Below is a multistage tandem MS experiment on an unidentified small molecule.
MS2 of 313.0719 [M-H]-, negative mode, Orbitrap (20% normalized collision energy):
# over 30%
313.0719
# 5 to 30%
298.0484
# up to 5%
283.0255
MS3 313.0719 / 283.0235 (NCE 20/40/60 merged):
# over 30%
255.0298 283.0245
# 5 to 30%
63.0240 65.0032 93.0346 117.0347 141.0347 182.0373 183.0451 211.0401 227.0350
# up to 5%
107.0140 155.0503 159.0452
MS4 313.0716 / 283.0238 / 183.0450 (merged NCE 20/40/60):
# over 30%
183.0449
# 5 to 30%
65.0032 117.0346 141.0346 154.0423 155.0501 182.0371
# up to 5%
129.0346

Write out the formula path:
C17H13O6-, minus C2H6 gives C15H7O6-
Formula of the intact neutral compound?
C17H14O6
How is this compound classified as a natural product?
Shikimates and Phenylpropanoids > Flavonoids > Flavonols
Annotated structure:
Oc1cc(O)c2c(=O)c(OC)c(-c3ccc(OC)cc3)oc2c1
Compound:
Ermanin
